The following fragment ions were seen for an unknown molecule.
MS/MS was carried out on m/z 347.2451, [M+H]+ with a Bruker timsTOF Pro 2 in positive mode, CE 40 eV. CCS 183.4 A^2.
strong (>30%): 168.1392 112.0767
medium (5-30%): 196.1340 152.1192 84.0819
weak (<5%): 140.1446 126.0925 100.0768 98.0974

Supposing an [M+H]+ ion, M works out to 347.2451 - 1.0073 = 346.2378 Da.
Tolerance 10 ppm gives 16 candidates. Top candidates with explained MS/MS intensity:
C16H31FN4O3 -0.6 ppm, 100%
C17H35N2O3P -2.0 ppm, 100%
C19H30N4O2 +2.7 ppm, 100%
C16H34N4O2S -7.0 ppm, 100%
Fragment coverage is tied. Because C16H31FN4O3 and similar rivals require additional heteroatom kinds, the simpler C19H30N4O2 is chosen (+2.7 ppm; RDBE 7).
The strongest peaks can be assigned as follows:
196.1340 C11H18NO2+, loss of C8H13N3
168.1392 C10H18NO+, loss of C9H13N3O
152.1192 C8H14N3+, loss of C11H17NO2
112.0767 C6H10NO+, loss of C13H21N3O
84.0819 C5H10N+, loss of C14H21N3O2; tetrahydropyridinium (piperidine type)
Name: 1-{1-[3-(1H-imidazol-2-yl)piperidin-1-yl]-4-methyl-1-oxopentan-2-yl}piperidin-2-one; Formula: C19H30N4O2; SMILES: CC(C)CC(C(=O)N1CCCC(c2ncc[nH]2)C1)N1CCCCC1=O
